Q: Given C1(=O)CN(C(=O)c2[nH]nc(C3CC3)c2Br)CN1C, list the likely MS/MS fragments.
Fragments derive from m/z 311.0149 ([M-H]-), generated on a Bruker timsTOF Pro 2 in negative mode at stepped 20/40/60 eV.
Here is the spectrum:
dominant [over 30%]:
78.919 [Br-], 184.973 [C6H6BrN2-], 311.015 [C11H12BrN4O2-]
intermediate [5 to 30%]:
241.993 [C8H9BrN3O-], 253.994 [C9H9BrN3O-]
minor [up to 5%]:
117.930, 188.047 [C9H6N3O2-], 209.968 [C7H5BrN3-], 211.959 [C7H5BrN2O-], 267.973 [C9H7BrN3O2-]
